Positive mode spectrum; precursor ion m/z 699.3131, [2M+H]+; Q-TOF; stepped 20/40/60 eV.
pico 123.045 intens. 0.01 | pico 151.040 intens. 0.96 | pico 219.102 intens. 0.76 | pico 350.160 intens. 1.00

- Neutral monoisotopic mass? 349.1525
- Molecular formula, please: C18H23NO6
- Key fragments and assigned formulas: 350.160 C18H24NO6+; 219.102 C13H15O3+; 151.040 C8H7O3+
- Groups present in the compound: carboxylic acid; amide; methoxy; benzene ring; morpholine
- Putative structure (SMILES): COc1cc(C(=O)N2CCOCC2C(=O)O)ccc1OC1CCCC1
